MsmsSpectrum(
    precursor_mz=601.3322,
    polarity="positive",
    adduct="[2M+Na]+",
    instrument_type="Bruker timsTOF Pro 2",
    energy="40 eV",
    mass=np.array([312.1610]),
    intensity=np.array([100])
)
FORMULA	C14H27NO3S
FRAGMENTS	312.1610 C14H27NNaO3S+
